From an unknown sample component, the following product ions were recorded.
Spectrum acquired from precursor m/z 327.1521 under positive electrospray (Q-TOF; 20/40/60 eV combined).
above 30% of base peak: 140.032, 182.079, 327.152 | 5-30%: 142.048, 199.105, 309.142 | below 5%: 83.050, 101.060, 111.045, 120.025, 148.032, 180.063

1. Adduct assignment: [M+H]+
2. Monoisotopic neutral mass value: 326.1442
3. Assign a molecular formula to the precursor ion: C16H21F2N2O3+
4. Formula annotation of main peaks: 309.142 C16H19F2N2O2+; 199.105 C10H13F2N2+; 182.079 C10H10F2N+; 142.048 C7H6F2N+; 140.032 C7H4F2N+
5. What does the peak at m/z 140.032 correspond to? C7H4F2N+
6. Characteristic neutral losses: H2O (water) to 309.142
7. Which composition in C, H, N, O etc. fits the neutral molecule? C16H20F2N2O3
8. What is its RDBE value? 7
9. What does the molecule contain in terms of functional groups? carboxylic acid, amide, aniline nitrogen, benzene ring, pyrrolidine, aryl fluoride
10. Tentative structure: O=C(O)CCCCC(=O)NC1CCN(c2c(F)cccc2F)C1
11. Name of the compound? 5-{[1-(2,6-difluorophenyl)pyrrolidin-3-yl]carbamoyl}pentanoic acid
